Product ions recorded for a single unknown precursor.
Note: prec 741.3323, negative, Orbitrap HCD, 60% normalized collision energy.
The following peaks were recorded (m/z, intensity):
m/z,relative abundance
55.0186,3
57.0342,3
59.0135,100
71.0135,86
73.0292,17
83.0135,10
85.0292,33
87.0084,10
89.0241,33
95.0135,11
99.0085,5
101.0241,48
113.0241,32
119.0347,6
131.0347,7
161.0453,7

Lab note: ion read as [M+HCOO]-, so M = 741.3323 - 44.9982 = 696.3341 Da.
The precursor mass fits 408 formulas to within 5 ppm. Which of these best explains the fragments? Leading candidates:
C34H55F3O7S2 0.0 ppm, 100%
C32H44N10O8 -0.4 ppm, 100%
C30H52F4O13 -0.4 ppm, 100%
C35H52O14 -2.3 ppm, 100%
Result: C35H52O14 (-2.3 ppm, RDBE 10). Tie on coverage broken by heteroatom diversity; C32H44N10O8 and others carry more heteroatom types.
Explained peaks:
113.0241 C5H5O3-, loss of C31H48O13; hexuronic-acid or hexose ring fragment
101.0241 C4H5O3-, loss of C32H48O13
89.0241 C3H5O3-, loss of C33H48O13
85.0292 C4H5O2-, loss of C32H48O14
73.0292 C3H5O2-, loss of C33H48O14
71.0135 C3H3O2-, loss of C33H50O14
59.0135 C2H3O2-, loss of C34H50O14; acetate or sugar cross-ring ion
Rough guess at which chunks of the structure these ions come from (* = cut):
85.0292 *C1=CC(=O)OC1
Which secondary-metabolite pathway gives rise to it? Terpenoids > Steroids > Cardenolides
Identified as Xysmalorin (C35H52O14); SMILES: CC12CCC(OC3OC(CO)C(O)C(O)C3OC3OC(CO)C(O)C(O)C3O)CC1=CCC1C2CCC2(C)C(C3=CC(=O)OC3)CCC12O
